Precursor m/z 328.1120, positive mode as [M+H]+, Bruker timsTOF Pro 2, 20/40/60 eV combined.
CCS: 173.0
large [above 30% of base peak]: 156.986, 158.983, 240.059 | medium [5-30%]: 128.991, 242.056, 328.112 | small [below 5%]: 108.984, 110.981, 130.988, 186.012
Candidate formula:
C16H19ClFNO3
Proposed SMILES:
O=C(c1c(F)cccc1Cl)N1CCC(OC2CCOC2)CC1
